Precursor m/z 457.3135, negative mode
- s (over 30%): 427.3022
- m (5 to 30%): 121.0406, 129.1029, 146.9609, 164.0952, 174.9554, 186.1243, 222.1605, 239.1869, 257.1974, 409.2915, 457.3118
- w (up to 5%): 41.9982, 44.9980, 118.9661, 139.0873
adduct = [M-H]-
neutral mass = 458.3217
formula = C21H42N6O5
smiles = CC(C)CC(N)C(=O)NC(CO)C(=O)NC(CCCCN)C(=O)NC(CC(C)C)C(N)=O
name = LSKL, Inhibitor of Thrombospondin (TSP-1)
instrument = Orbitrap ID-X, MSn scans merged into one pseudo-MS2
collision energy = NCE 20/30/40/60 merged
